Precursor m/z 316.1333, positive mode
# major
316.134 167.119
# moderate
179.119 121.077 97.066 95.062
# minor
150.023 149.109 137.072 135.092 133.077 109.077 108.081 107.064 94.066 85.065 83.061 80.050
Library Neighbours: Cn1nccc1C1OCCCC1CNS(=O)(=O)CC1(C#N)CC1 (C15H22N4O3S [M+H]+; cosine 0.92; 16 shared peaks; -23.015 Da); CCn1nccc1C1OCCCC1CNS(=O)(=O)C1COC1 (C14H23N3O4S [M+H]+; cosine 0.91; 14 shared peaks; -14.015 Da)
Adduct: [M+H]+
Candidate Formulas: C13H21N3O4S (+2.4 ppm), C11H26NO5PS (-2.9 ppm), C12H26ClNO4S (-3.4 ppm), C11H23FNO6P (+4.2 ppm), C10H20ClF2N5O2 (-4.2 ppm); 45 CHNOPSFCl formulas within 10 ppm
Formula: C13H21N3O4S
Rdbe: 5
Smiles: Cn1nccc1C1OCCCC1CNS(=O)(=O)C1COC1
Name: N-{[(2R,3S)-2-(1-methyl-1H-pyrazol-5-yl)oxan-3-yl]methyl}oxetane-3-sulfonamide
Instrument: Bruker timsTOF Pro 2
Collision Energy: stepped 20/40/60 eV
